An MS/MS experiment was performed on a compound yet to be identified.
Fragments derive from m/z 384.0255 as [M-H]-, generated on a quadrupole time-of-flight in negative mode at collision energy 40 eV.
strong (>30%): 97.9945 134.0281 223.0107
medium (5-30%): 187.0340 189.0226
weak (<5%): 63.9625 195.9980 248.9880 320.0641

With [M-H]- as the ion type, we get M = 384.0255 + 1.0073 = 385.0328.
Of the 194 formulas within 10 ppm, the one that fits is C15H16ClN3O3S2 (+1.6 ppm, RDBE 9).
With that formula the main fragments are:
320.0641 C15H15ClN3OS-, loss of sulfur dioxide (O2S)
223.0107 C10H8ClN2S-, loss of C5H7NO3S
187.0340 C10H7N2S-, loss of C5H8ClNO3S
134.0281 C4H8NO2S-, loss of C11H7ClN2OS
97.9945 C3H2N2S-, loss of C12H13ClNO3S
63.9625 O2S-, loss of C15H15ClN3OS
Explained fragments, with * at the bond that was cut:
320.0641 *CCN(CC*)C(=O)Nc1ncc(Cc2ccccc2Cl)s1
223.0107 *Nc1ncc(Cc2ccccc2Cl)s1
187.0340 *Nc1ncc(Cc2ccccc2*)s1
134.0281 *N1CCS(=O)(=O)CC1
The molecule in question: N-{5-[(2-chlorophenyl)methyl]-1,3-thiazol-2-yl}-1,1-dioxo-1lambda6-thiomorpholine-4-carboxamide (C15H16ClN3O3S2), SMILES c1ccc(Cl)c(Cc2cnc(NC(=O)N3CCS(=O)(=O)CC3)s2)c1.
